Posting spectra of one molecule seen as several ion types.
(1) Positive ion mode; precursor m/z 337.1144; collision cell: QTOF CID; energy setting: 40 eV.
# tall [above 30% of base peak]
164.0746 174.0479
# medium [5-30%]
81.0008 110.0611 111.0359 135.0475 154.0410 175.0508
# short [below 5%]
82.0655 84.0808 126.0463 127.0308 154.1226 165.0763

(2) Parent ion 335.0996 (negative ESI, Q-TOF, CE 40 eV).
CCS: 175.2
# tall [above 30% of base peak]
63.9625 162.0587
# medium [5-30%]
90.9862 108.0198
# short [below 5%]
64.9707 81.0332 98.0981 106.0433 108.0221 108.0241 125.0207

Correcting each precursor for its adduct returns 336.1071 from 337.1144 as [M+H]+, 336.1069 from 335.0996 as [M-H]-.
Question: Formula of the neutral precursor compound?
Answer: C12H18F2N4O3S
Question: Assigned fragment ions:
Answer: from the [M+H]+ precursor, 174.0479 C6H6F2N3O+; 164.0746 C6H14NO2S+; 154.0410 C6H5FN3O+; 135.0475 C5H11O2S+; 81.0008 CH5O2S+
Question: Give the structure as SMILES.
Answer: CC1CN(C(=O)Nc2cnn(CC(F)F)c2)CCS(=O)(=O)C1
Question: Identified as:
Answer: N-[1-(2,2-difluoroethyl)-1H-pyrazol-4-yl]-6-methyl-1,1-dioxo-1lambda6,4-thiazepane-4-carboxamide
